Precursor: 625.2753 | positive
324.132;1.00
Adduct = [2M+Na]+
Formula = C16H19N3O3
Fragments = 324.132 C16H19N3NaO3+
Rdbe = 9
Instrument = Bruker timsTOF Pro 2
Collision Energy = 40 eV
Ccs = 249.3
